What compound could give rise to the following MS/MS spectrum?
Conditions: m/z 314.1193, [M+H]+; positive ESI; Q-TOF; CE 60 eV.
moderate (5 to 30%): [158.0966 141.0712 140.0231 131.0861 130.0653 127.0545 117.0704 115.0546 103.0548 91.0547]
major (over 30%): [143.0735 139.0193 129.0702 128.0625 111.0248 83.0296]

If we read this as [M+H]+, the neutral should be 314.1193 - 1.0073 = 313.1120 Da.
Accurate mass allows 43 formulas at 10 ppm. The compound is C18H16FNO3 (+1.9 ppm, 11 rings plus double bonds).
Fragments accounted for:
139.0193 C7H4FO2+, loss of C11H13NO
129.0702 C10H9+, loss of C8H8FNO3
128.0625 C10H8+, loss of C8H9FNO3
111.0248 C6H4FO+, loss of C12H13NO2
83.0296 C5H4F+, loss of C13H13NO3
Fragment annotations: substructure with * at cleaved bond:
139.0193 *C(=O)c1ccc(F)cc1O
111.0248 *c1ccc(F)cc1O
This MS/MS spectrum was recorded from O=C(c1ccc(F)cc1O)N1CCC2(C1)OCc1ccccc12, which has the formula C18H16FNO3.
